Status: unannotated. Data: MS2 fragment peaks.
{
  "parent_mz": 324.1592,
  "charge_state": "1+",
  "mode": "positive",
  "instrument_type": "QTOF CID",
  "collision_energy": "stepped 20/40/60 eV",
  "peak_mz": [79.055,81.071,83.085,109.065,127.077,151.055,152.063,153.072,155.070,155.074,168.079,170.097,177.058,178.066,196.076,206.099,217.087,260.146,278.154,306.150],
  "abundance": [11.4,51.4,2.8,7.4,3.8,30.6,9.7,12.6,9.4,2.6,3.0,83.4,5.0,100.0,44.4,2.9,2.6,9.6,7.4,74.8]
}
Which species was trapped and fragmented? [M+H]+. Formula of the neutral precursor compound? C20H21NO3. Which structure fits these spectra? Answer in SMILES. O=C(O)C1CCCCC1C(=O)Nc1ccccc1-c1ccccc1.
